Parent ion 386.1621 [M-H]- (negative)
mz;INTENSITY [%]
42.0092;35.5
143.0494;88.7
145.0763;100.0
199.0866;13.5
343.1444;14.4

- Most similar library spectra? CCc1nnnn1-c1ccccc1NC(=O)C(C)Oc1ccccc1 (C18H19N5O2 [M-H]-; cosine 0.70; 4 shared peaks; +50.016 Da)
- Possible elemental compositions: C22H21N5O2 (-0.4 ppm), C15H26F4N3O2P (-1.3 ppm), C14H25N7O4S (+1.3 ppm), C11H23F2N7O6 (+4.1 ppm); 40 CHNOPSFCl formulas within 5 ppm
- MolecularFormula: C22H21N5O2
- What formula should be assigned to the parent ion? C22H20N5O2-
- Please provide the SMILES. Cc1ccc(-n2nnnc2CNC(=O)COc2ccc3ccccc3c2)cc1C
- Instrument: Orbitrap ID-X
- CE: NCE 30
